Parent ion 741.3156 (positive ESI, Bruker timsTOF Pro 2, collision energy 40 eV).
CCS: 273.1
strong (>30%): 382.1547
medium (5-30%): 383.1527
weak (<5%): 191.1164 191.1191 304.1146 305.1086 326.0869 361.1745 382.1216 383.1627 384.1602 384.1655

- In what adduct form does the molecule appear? [2M+Na]+
- Which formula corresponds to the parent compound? C19H22FN3O3
- Compound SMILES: COC(=O)c1ccc(F)c(NC(=O)c2cc(C3CC3)n(C(C)(C)C)n2)c1
